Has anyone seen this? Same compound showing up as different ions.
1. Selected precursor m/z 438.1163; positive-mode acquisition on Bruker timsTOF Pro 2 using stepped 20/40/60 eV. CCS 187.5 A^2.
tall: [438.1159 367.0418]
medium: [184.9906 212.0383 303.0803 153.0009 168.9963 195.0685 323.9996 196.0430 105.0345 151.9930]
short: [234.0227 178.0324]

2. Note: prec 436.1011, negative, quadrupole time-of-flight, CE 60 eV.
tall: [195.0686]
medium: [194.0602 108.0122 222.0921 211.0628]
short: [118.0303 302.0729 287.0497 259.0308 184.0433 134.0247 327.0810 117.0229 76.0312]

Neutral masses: 437.1090 from 438.1163 as [M+H]+; 437.1084 from 436.1011 as [M-H]-.
1. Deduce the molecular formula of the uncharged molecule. C19H23N3O5S2
2. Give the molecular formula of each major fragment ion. from the [M-H]- precursor, 287.0497 C14H11N2O3S-, 118.0303 C7H4NO-, 108.0122 C2H6NO2S-
3. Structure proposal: O=S(=O)(c1cccc(C(=O)Nc2ccc(S(=O)(=O)N3CCCC3)cc2)c1)N(C)C
